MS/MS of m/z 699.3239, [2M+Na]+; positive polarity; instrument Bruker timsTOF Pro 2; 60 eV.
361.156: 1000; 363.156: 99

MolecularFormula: C17H26N2O3S
